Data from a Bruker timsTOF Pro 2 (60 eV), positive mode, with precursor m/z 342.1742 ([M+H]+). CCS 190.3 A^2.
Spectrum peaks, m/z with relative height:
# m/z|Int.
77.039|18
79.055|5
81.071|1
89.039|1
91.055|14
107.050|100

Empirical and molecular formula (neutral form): C17H27NO4S. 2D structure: c1cc(S(=O)(=O)CCO)ccc1CNC1COCC1CC(C)C.
